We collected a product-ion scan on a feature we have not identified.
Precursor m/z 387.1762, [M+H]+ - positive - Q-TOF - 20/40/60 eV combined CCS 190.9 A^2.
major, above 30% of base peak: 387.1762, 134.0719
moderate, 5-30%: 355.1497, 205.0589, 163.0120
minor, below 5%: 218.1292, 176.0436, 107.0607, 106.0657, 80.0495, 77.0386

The [M+H]+ assignment implies a neutral mass of 387.1762 - 1.0073 = 386.1689 Da.
100 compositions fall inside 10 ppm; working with C16H21F3N6O2 (+2.9 ppm; RDBE 8).
Key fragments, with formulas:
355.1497 C15H18F3N6O+, loss of methanol (CH4O)
205.0589 C8H8F3N2O+, loss of C8H14N4O
163.0120 C5H2F3N2O+, loss of C11H20N4O
Match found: C16H21F3N6O2 / COCc1nc2n(n1)CC(NC(=O)c1cnn(C(C)C)c1C(F)(F)F)CC2
